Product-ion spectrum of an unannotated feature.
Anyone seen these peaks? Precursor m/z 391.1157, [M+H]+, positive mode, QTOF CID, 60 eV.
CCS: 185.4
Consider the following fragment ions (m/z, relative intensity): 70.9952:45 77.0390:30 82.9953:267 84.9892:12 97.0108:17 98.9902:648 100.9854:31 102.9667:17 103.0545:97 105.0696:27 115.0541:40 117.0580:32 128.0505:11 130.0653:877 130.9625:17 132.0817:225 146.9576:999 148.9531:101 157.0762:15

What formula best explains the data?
C19H22N2O3S2
Exam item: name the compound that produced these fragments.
(3S)-N-(cyclobutylmethyl)-2-(thiophene-2-sulfonyl)-1,2,3,4-tetrahydroisoquinoline-3-carboxamide
Structure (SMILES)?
O=C(NCC1CCC1)C1Cc2ccccc2CN1S(=O)(=O)c1cccs1
